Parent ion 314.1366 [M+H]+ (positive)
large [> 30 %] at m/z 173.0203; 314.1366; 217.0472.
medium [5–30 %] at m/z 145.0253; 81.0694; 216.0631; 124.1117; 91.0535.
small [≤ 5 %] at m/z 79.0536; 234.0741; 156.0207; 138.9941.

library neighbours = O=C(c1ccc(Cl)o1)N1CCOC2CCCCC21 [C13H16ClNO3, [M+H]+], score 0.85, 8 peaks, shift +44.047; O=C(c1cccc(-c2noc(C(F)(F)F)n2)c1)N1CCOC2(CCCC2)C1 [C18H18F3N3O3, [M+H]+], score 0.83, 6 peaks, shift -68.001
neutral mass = 313.1290
formula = C16H18F3NO2
smiles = O=C(c1ccc(C(F)(F)F)cc1)N1CCOC2CCCCC21
instrument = Orbitrap ID-X
collision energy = stepped or merged NCE 20/30/60
